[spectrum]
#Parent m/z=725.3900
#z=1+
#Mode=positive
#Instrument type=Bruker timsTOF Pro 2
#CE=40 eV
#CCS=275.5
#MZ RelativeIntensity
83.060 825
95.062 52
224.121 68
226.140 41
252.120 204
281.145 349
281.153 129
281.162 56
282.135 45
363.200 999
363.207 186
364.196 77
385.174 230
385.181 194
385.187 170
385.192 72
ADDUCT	[2M+H]+
FORMULA	C19H24F2N4O
FRAGMENTS	252.120 C14H16F2NO+; 226.140 C13H18F2N+; 83.060 C4H7N2+
SMILES	Cn1cc(CNC(=O)N2CCC(CCc3ccc(F)cc3F)CC2)cn1
